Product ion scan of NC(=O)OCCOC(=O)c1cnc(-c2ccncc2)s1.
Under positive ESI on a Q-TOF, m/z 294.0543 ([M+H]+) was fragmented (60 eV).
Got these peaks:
#1 MZ 78.0341 i 11
#2 MZ 79.0419 i 34
#3 MZ 88.0394 i 11
#4 MZ 105.0449 i 94
#5 MZ 119.0605 i 21
#6 MZ 123.0140 i 11
#7 MZ 124.0216 i 17
#8 MZ 135.0554 i 13
#9 MZ 136.0220 i 20
#10 MZ 151.0329 i 18
#11 MZ 163.0327 i 100
#12 MZ 207.0228 i 22
Ion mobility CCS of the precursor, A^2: 169.7
